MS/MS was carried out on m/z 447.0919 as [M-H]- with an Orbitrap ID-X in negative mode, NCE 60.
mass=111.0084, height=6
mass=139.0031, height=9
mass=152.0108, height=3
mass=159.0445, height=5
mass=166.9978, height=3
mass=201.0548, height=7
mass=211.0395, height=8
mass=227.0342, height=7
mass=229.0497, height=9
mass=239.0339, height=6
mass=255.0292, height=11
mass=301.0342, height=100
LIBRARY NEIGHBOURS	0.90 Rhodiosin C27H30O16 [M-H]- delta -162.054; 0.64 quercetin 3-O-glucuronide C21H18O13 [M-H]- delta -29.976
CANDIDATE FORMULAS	C23H20ClF3N2S (+0.9 ppm), C16H21ClN4O9 (-1.2 ppm), C13H24N2O13S (-1.6 ppm), C21H20O11 (-3.1 ppm); 175 CHNOPSFCl formulas within 5 ppm
FORMULA	C21H20O11
NEUTRAL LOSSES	C6H10O4 (an anhydro-deoxyhexose) to 301.0342
CLASS	Flavonoid glycosides
NP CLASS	Shikimates and Phenylpropanoids > Flavonoids
SMILES	CC1OC(Oc2cc(O)c3c(=O)c(O)c(-c4ccc(O)cc4)oc3c2O)C(O)C(O)C1O
NAME	Rhodionin
MAIN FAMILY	Crassulaceae
